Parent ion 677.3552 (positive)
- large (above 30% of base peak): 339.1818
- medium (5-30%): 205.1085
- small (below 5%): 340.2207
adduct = [2M+H]+
formula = C19H22N4O2
fragments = 339.1818 C19H23N4O2+; 205.1085 C10H13N4O+
groups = amide; methoxy; benzene ring; pyridine; imidazole
smiles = CCN(C(=O)c1cnc2[nH]c(C)nc2c1)C(C)c1cccc(OC)c1
instrument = Bruker timsTOF Pro 2
collision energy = 40 eV
ccs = 257.6
